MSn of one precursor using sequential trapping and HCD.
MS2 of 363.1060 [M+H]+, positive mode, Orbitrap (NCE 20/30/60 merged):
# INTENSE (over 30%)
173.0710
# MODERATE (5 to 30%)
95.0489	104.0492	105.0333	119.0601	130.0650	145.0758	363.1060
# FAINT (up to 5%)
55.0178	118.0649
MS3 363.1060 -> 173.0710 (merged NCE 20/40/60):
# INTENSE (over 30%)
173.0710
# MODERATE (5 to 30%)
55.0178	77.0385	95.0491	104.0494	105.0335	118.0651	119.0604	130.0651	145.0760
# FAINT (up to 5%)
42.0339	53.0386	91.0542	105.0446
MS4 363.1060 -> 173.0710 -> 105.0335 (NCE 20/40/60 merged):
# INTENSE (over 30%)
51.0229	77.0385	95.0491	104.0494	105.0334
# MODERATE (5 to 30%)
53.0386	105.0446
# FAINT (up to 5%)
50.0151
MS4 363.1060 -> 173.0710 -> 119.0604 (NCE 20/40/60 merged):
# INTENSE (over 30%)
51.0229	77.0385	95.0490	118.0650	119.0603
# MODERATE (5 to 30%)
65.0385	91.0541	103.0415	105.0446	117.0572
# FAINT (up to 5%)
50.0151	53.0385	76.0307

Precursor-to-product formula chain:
C17H14F3N4O2+ -(C7H5F3N2O)-> C10H9N2O+ -(C3H2O)-> C7H7N2+
Formula: C17H13F3N4O2. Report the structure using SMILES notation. n1ccc(C(=O)NCCc2nnc(-c3ccccc3)o2)cc1C(F)(F)F.
